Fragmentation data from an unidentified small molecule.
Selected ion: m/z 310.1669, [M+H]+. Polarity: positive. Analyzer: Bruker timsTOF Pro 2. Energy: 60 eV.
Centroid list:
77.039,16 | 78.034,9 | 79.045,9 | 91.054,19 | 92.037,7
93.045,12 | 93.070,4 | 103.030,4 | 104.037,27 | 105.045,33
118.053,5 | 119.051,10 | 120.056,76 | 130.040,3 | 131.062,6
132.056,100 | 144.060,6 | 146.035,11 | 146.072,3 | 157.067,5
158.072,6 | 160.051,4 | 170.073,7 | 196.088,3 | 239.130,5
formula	C17H19N5O
groups	nitrile; pyridine; pyrrolidine
smiles	CCc1nnc(C23CCCC2CN(c2ccncc2C#N)C3)o1
name	4-[(3aR,6aR)-3a-(5-ethyl-1,3,4-oxadiazol-2-yl)-octahydrocyclopenta[c]pyrrol-2-yl]pyridine-3-carbonitrile
